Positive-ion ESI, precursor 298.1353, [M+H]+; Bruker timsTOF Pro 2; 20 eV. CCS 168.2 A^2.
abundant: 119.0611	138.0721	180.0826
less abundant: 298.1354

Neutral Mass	297.1277
Candidate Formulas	C9H18ClF2N7 (0.0 ppm), C17H16FN3O (+1.0 ppm), C10H13F2N9 (+6.1 ppm), C11H21ClFN3O3 (+8.3 ppm), C13H22ClF2NO2 (-9.1 ppm); 27 CHNOPSFCl formulas within 10 ppm
Formula	C17H16FN3O
Smiles	CC(=O)NC(Cn1cnc2ccccc21)c1ccc(F)cc1
